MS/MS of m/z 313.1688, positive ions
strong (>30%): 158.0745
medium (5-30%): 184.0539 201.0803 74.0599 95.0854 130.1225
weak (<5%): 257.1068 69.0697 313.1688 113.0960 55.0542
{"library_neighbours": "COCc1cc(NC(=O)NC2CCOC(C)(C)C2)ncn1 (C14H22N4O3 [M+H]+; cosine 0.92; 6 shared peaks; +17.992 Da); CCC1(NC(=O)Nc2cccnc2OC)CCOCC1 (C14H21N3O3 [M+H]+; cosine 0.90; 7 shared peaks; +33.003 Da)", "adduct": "[M+H]+", "candidate_formulas": "C14H24N4O2S (-1.5 ppm), C13H28O6S (+2.8 ppm), C16H25ClN2O2 (+3.4 ppm); 13 CHNOPSFCl formulas within 5 ppm", "formula": "C14H24N4O2S", "fragments": "201.0803 C7H13N4OS+; 184.0539 C7H10N3OS+; 158.0745 C6H12N3S+; 95.0854 C7H11+; 74.0599 C3H8NO+", "rdbe": "5", "smiles": "CC1(C)CC(NC(=O)Nc2nnc(C(C)(C)C)s2)CCO1", "instrument": "Orbitrap ID-X", "collision_energy": "30% (normalized)"}
